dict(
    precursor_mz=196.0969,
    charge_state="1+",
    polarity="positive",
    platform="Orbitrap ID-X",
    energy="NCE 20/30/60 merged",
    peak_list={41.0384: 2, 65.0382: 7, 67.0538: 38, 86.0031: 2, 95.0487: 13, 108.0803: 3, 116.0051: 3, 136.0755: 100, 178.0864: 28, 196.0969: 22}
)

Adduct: [M+H]+
Candidate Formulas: C10H13NO3 (+0.4 ppm), C8H15F2NS (+1.5 ppm), C5H14ClN5O (+4.8 ppm)
Formula: C10H13NO3
Fragments: 178.0864 C10H12NO2+, 136.0755 C8H10NO+, 108.0803 C7H10N+, 95.0487 C6H7O+, 67.0538 C5H7+, 65.0382 C5H5+
Neutral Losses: H2O (water) to 178.0864; C2H4O2 (acetic acid) to 136.0755
Smiles: Cc1nc2c(o1)CCCC2CC(=O)O
